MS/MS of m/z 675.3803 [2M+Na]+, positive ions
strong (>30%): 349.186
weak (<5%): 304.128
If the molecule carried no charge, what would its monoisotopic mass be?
326.1954
Which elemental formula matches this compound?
C15H26N4O4
Elemental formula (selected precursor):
C30H52N8NaO8+
MS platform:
Bruker timsTOF Pro 2
CE:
20 eV
CCS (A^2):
259.5
